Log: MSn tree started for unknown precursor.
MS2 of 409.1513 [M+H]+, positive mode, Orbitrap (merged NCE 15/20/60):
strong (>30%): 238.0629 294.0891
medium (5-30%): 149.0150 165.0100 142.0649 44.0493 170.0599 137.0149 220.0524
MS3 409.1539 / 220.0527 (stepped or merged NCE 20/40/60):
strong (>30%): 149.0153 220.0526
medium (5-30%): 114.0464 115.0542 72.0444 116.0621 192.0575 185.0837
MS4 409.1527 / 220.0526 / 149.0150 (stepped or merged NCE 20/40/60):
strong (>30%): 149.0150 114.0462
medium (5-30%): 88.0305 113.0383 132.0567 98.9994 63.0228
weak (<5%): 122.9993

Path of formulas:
C20H26ClN2O5+, minus C8H15NO4 gives C12H11ClNO+
Question: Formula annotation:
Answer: C20H25ClN2O5
Question: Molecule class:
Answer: Organoheterocyclic compounds > Pyridines and derivatives > Hydropyridines
Question: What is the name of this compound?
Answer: Levamlodipine
Question: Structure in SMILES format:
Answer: CCOC(=O)C1=C(COCCN)NC(C)=C(C(=O)OC)C1c1ccccc1Cl
